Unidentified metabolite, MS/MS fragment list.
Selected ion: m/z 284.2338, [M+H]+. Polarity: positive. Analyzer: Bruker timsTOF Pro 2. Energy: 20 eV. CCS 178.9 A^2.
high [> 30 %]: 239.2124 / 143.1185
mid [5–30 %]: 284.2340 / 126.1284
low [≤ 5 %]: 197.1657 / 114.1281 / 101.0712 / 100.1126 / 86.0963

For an [M+H]+ ion, the uncharged species has mass 284.2338 - 1.0073 = 283.2265 Da.
Candidate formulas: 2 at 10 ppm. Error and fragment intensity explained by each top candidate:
C15H29N3O2 +1.9 ppm, 100%
C8H26FN9O +7.4 ppm, 69%
C15H29N3O2 accounts for the largest share of fragment intensity and is selected (+1.9 ppm, RDBE 3).
Identify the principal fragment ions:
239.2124 C14H27N2O+, loss of formamide (or NH3 + CO) (CH3NO)
197.1657 C11H21N2O+, loss of C4H9NO
143.1185 C7H15N2O+, loss of C8H15NO
126.1284 C8H16N+, loss of C7H14N2O2
101.0712 C4H9N2O+, loss of C11H21NO
Spectrum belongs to 2-[butyl({[(4-methylcyclohexyl)carbamoyl]methyl})amino]acetamide (C15H29N3O2); structure given as C(CC)CN(CC(N)=O)CC(=O)NC1CCC(C)CC1.
